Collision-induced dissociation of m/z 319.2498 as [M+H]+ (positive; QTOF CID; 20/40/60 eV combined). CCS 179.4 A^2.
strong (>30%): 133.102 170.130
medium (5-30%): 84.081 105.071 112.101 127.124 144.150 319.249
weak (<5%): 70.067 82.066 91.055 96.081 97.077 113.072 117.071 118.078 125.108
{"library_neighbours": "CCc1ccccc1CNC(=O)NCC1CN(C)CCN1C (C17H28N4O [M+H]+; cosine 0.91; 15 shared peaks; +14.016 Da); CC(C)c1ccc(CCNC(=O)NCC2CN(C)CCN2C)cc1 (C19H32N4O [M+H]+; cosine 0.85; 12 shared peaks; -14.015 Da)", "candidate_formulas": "C18H30N4O (+1.8 ppm), C18H38S2 (+3.2 ppm), C16H35N2O2P (-3.4 ppm), C17H34O5 (+6.0 ppm); 8 CHNOPSFCl formulas within 10 ppm", "formula": "C18H30N4O", "fragments": "170.130 C8H16N3O+; 144.150 C7H18N3+; 133.102 C10H13+; 127.124 C7H15N2+; 105.071 C8H9+", "smiles": "Cc1cc(C)c(CNC(=O)NCC2CN(C)CCN2C)c(C)c1"}
